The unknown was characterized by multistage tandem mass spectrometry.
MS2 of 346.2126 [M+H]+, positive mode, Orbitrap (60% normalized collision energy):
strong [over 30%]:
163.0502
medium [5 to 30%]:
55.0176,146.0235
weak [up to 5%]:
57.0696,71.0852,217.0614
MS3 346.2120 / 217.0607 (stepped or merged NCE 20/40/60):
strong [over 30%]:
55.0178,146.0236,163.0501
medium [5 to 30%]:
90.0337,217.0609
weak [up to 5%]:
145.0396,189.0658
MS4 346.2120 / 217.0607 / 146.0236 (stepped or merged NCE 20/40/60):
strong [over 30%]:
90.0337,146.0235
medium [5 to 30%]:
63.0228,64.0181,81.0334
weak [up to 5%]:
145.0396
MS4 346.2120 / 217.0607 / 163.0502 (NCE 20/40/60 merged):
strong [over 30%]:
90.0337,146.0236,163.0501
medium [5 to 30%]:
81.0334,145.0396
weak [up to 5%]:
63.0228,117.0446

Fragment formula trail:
C19H28N3O3+, minus C8H19N gives C11H9N2O3+, minus C3H5NO gives C8H4NO2+
C19H28N3O3+, minus C8H19N gives C11H9N2O3+, minus C3H2O gives C8H7N2O2+
1. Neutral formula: C19H27N3O3
2. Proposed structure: CCCCC(CC)CNC(=O)CCn1c(=O)[nH]c2ccccc2c1=O
